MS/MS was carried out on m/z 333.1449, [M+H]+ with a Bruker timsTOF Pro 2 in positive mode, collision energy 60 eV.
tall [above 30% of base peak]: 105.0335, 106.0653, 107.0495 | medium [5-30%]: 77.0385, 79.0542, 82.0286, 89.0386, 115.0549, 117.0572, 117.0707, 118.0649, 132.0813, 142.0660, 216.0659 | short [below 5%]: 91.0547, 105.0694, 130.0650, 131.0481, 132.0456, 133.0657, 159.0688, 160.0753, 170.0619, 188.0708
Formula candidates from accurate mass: C17H20N2O5 (+1.2 ppm), C18H24N2S2 (-1.4 ppm), C14H24ClF3O3 (+3.1 ppm), C17H29ClS2 (-6.9 ppm); 62 CHNOPSFCl formulas within 10 ppm. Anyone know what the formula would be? C17H20N2O5. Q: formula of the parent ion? C17H21N2O5+. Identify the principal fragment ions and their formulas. 107.0495 C7H7O+; 106.0653 C7H8N+; 105.0335 C7H5O+; 79.0542 C6H7+; 77.0385 C6H5+. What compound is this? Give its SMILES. CCOC(=O)C(C)NC(=O)c1ccc(CN2C(=O)CCC2=O)cc1.
